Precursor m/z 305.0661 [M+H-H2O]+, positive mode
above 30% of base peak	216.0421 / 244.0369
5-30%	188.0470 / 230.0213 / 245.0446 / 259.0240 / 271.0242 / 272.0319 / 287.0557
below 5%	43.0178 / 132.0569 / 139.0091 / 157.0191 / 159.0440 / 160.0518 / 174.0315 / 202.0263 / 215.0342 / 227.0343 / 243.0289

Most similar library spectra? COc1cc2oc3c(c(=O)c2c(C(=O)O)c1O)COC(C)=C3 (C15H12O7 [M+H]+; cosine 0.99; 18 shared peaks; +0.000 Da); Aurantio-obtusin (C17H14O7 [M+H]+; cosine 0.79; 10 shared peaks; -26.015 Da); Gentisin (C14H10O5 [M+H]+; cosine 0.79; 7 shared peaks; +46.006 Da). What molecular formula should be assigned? C15H14O8. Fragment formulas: 272.0319 C14H8O6+, 244.0369 C13H8O5+, 216.0421 C12H8O4+. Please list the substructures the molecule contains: ester, phenol, alcohol, methoxy, benzene ring. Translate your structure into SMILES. OC1(C)Cc2oc3cc(O)c(O)c(C(=O)OC)c3c(=O)c2CO1. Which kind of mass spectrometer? Orbitrap ID-X. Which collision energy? NCE 60%.
